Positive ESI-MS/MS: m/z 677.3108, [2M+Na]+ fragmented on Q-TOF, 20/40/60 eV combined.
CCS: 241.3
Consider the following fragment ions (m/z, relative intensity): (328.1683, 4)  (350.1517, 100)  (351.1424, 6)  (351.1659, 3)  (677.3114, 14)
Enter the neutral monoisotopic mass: 327.1617
Empirical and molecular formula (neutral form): C15H25N3O3S
